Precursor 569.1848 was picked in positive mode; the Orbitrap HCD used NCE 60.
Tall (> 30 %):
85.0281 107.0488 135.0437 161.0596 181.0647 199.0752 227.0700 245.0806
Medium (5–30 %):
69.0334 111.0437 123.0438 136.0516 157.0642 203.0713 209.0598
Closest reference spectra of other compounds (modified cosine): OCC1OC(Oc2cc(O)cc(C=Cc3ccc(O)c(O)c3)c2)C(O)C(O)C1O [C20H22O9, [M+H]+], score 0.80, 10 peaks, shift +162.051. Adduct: [M+H]+. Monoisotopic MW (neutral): 568.1792. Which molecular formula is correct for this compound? C26H32O14. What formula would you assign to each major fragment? 245.0806 C14H13O4+; 227.0700 C14H11O3+; 199.0752 C13H11O2+; 181.0647 C13H9O+; 161.0596 C10H9O2+; 135.0437 C8H7O2+; 107.0488 C7H7O+; 85.0281 C4H5O2+. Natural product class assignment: Shikimates and Phenylpropanoids / Stilbenoids. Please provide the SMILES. OCC1OC(Oc2cc(O)cc(C=Cc3ccc(OC4OC(CO)C(O)C(O)C4O)cc3O)c2)C(O)C(O)C1O. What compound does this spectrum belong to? Mulberroside A.
